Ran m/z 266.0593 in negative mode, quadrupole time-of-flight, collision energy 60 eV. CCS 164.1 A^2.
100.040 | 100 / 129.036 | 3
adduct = [M-H]-
neutral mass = 267.0662
candidate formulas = C13H14ClNO3 (+1.3 ppm), C12H14NO4P (+2.0 ppm), C9H7F2N7O (-5.4 ppm), C8H14ClF4NO2 (+6.2 ppm); 27 CHNOPSFCl formulas within 10 ppm
formula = C13H14ClNO3
smiles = O=C(CCc1ccccc1Cl)NC1(C(=O)O)CC1
